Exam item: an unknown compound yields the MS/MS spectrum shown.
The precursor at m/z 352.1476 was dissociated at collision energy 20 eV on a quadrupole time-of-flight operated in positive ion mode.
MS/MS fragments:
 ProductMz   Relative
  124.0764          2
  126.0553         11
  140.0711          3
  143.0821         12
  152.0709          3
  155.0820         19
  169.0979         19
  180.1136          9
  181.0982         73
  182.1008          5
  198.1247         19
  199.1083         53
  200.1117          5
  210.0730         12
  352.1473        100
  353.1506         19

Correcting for [M+H]+, the parent compound comes out at 352.1476 - 1.0073 = 351.1403 Da.
Formula: C17H19F2N3O3, +2.5 ppm, RDBE 9 (one of 63 candidates at 10 ppm).
Key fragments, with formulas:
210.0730 C11H10F2NO+, loss of C6H10N2O2
180.1136 C9H14N3O+, loss of C8H6F2O2
155.0820 C7H11N2O2+, loss of C10H9F2NO
143.0821 C6H11N2O2+, loss of C11H9F2NO
140.0711 C7H10NO2+, loss of C10H10F2N2O
126.0553 C6H8NO2+, loss of C11H12F2N2O
Output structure CNC(=O)C1CC(=O)N(C2CN(C(=O)Cc3cc(F)ccc3F)C2)C1, formula C17H19F2N3O3.
